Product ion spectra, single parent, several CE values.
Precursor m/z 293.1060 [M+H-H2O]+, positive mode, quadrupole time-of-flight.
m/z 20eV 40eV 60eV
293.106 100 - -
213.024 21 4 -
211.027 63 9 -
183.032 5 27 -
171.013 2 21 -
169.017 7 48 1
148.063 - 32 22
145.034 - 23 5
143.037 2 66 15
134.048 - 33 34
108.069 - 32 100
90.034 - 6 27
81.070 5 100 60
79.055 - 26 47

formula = C15H19ClN2O3
smiles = CC(=O)Nc1cc(NC(=O)C2CCC(O)CC2)ccc1Cl
